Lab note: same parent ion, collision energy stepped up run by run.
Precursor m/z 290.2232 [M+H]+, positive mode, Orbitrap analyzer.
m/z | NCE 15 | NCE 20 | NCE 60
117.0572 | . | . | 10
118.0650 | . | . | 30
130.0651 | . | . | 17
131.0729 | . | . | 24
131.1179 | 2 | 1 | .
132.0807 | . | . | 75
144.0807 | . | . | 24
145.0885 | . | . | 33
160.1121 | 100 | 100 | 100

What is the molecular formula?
C17H27N3O
Which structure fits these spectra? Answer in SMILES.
CC(C)NC(=O)CCNC1CCCN(C)c2ccccc21
